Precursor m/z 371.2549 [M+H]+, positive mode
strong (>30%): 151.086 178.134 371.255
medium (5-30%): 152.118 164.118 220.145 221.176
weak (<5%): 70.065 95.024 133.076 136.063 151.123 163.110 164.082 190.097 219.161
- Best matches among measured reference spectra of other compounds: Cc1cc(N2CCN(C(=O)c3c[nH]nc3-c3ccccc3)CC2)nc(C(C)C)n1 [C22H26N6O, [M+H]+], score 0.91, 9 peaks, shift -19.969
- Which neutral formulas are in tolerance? C12H34N8O3S (+0.4 ppm), C20H30N6O (-1.3 ppm), C22H33F3O (-2.0 ppm), C14H35ClN6O3 (+4.6 ppm); 13 CHNOPSFCl formulas within 5 ppm
- So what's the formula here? C20H30N6O
- Elemental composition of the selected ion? C20H31N6O+
- Best-matching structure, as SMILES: Cc1cc(N2CCN(C(=O)c3cn[nH]c3C(C)(C)C)CC2)nc(C(C)C)n1
- MS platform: Orbitrap ID-X
- Energy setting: NCE 20/60 merged
